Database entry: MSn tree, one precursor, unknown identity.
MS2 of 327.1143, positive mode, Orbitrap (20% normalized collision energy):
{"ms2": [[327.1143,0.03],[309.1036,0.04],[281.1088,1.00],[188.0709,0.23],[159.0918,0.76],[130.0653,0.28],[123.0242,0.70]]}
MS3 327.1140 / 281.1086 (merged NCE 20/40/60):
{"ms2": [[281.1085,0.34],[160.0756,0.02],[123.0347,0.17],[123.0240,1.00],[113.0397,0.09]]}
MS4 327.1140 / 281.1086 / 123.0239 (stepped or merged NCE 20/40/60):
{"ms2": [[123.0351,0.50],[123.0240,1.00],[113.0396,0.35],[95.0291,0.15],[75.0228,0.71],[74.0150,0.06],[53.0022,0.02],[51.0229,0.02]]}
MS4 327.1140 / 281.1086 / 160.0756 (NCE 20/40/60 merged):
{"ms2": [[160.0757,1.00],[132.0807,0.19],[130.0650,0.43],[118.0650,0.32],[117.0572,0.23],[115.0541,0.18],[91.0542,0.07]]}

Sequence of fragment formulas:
C18H16FN2O3+, minus CH2O2 gives C17H14FN2O+, minus C10H10N2 gives C7H4FO+
C18H16FN2O3+, minus CH2O2 gives C17H14FN2O+, minus C7H4FN gives C10H10NO+
Adduct	[M+H]+
Formula	C18H15FN2O3
Class	Benzene and substituted derivatives / Benzoic acids and derivatives
Name	2-[(4-fluorobenzoyl)amino]-3-(1H-indol-3-yl)propanoic acid
Smiles	O=C(NC(Cc1c[nH]c2ccccc12)C(=O)O)c1ccc(F)cc1
